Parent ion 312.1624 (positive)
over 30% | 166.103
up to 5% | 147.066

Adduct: [M+H]+
Formula: C17H18FN5
Fragments: 166.103 C10H13FN+
Groups: aniline nitrogen; benzene ring; aryl fluoride
Smiles: CCc1cc(NC(C)c2nnnn2-c2ccccc2)ccc1F
Instrument: Orbitrap ID-X
Collision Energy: NCE 15%
